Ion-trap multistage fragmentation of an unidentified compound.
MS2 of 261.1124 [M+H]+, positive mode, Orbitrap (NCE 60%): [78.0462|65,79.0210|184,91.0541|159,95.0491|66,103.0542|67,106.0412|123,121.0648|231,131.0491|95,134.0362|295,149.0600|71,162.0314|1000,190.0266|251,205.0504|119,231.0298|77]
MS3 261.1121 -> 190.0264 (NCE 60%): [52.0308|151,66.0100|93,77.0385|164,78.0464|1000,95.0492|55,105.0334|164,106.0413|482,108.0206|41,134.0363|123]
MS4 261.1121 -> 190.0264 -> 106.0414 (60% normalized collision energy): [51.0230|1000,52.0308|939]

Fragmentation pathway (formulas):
C15H17O4+ -(C5H11)-> C10H6O4+
Formula: C15H16O4
Np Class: Shikimates and Phenylpropanoids; Coumarins
Smiles: COc1cc2ccc(=O)oc2c(CC=C(C)C)c1O
Name: Cedrelopsin
